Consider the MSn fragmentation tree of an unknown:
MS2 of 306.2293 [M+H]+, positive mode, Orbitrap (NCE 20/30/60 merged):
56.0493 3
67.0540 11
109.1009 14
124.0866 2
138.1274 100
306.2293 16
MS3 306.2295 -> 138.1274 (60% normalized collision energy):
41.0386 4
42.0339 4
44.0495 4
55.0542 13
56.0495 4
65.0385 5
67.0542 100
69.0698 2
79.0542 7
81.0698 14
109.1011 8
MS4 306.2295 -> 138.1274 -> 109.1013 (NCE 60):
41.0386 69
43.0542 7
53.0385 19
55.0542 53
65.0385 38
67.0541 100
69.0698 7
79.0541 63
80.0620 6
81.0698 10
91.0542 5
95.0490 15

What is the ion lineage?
C16H28N5O+ -(C7H12N4O)-> C9H16N+ -(CH3N)-> C8H13+
- Identify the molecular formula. C16H27N5O
- Can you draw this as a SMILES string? CCn1nc(C)c(CNC(=O)C2NCCC3CCCCC32)n1
